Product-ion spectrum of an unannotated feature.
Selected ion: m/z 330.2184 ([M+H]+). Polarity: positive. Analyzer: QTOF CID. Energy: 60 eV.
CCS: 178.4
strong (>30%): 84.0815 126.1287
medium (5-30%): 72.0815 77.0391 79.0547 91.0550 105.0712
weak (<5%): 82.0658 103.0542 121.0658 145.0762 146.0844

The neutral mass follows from [M+H]+ as 330.2184 - 1.0073 = 329.2111 Da.
A 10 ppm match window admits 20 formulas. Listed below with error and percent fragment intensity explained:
C12H27N9S +0.3 ppm, 96%
C19H27N3O2 +2.4 ppm, 100%
C12H24FN9O +7.1 ppm, 98%
C14H25F2N7 -8.6 ppm, 96%
Equal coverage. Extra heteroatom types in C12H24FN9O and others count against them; C19H27N3O2 stands (+2.4 ppm, RDBE 8).
Explained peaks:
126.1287 C8H16N+, loss of C11H12N2O2
105.0712 C8H9+, loss of C11H19N3O2
91.0550 C7H7+, loss of C12H21N3O2
84.0815 C5H10N+, loss of C14H18N2O2
79.0547 C6H7+, loss of C13H21N3O2
77.0391 C6H5+, loss of C13H23N3O2; phenyl
72.0815 C4H10N+, loss of C15H18N2O2
Each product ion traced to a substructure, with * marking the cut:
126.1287 *CN(C(C)C)C1CCC1
105.0712 *c1cc(C)cc(C)c1
84.0815 *CN(*)C1CCC1
72.0815 *CN(*)C(C)C
The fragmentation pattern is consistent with Cc1cc(C)cc(OCc2noc(CN(C(C)C)C3CCC3)n2)c1, formula C19H27N3O2.
